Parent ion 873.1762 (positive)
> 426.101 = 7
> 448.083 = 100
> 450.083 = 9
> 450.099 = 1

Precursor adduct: [2M+Na]+. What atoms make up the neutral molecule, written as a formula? C22H19NO6S. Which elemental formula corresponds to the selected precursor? C44H38N2NaO12S2+. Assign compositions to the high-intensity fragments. 448.083 C22H19NNaO6S+. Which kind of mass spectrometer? Bruker timsTOF Pro 2. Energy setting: 20/40/60 eV combined. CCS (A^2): 266.4.
